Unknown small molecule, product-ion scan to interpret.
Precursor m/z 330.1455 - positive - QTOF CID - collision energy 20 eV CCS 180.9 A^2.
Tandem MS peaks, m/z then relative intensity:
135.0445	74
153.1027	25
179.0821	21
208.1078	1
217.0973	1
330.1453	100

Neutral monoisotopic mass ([M+H]+): 330.1455 - 1.0073 = 329.1382 Da
Candidates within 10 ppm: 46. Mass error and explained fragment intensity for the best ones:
C10H19N9O2S -0.1 ppm, 100%
C17H19N3O4 +2.0 ppm, 100%
C15H24NO5P -3.0 ppm, 100%
Equal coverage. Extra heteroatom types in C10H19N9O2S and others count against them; C17H19N3O4 stands (+2.0 ppm, RDBE 10).
Observed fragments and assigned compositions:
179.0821 C9H11N2O2+, loss of C8H9NO2
153.1027 C8H13N2O+, loss of C9H7NO3
135.0445 C8H7O2+, loss of C9H13N3O2; methylenedioxybenzyl or methoxybenzoyl
Substructures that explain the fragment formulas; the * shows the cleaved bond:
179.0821 *C(=O)C1CCOC1c1nccn1C
153.1027 *C1CCOC1c1nccn1C
135.0445 *Cc1ccc2c(c1)OCO2
This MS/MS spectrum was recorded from Cn1ccnc1C1OCCC1C(=O)NCc1ccc2c(c1)OCO2, which has the formula C17H19N3O4.
